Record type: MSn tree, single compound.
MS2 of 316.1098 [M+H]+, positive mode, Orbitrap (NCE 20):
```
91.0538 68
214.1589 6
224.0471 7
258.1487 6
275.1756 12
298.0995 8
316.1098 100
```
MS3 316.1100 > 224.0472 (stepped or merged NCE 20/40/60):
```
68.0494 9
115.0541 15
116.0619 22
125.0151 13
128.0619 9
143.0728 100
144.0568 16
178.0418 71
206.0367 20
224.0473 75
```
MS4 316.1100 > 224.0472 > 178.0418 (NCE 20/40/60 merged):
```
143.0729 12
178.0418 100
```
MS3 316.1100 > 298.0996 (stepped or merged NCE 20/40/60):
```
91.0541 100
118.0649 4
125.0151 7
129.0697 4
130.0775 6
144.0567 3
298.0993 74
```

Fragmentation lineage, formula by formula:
C18H19ClNO2+ -(C7H8)-> C11H11ClNO2+ -(CH2O2)-> C10H9ClN+
C18H19ClNO2+ -(H2O)-> C18H17ClNO+
Formula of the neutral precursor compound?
C18H18ClNO2
Canonical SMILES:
c1ccccc1CN1CC(C(=O)O)C(c2ccc(Cl)cc2)C1
